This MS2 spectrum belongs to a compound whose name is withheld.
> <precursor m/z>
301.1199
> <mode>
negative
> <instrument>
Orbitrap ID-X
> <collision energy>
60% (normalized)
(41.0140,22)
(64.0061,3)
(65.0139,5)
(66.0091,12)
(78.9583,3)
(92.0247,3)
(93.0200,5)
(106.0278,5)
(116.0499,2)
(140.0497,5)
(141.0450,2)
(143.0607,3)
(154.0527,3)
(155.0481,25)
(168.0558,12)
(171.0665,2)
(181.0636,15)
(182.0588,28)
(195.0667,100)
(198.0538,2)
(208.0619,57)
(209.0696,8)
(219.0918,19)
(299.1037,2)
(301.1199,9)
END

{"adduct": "[M-H]-", "formula": "C17H14N6", "rdbe": "14", "smiles": "c1ccc(-c2cc(NCc3cccnc3)n3ncnc3n2)cc1"}
